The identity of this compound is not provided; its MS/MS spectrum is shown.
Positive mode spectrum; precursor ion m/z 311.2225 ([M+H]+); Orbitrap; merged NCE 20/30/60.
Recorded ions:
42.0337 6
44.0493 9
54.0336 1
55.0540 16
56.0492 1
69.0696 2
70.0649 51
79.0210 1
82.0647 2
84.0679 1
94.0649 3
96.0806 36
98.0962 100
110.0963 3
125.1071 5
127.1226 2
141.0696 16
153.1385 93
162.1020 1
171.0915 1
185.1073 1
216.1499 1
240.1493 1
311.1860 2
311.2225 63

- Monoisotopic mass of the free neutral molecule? 310.2157
- Formula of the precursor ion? C19H27N4+
- Fragment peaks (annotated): 153.1385 C9H17N2+, 98.0962 C6H12N+, 70.0649 C4H8N+
- Fragment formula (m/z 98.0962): C6H12N+
- Loss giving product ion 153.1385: C10H10N2
- Based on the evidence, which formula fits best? C19H26N4
- How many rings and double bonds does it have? 9
- Does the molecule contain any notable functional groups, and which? tertiary amine; benzene ring; piperidine; imidazole
- What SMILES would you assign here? N1(C)CCC(N2CC(n3c(C4CC4)nc4ccccc43)C2)CC1
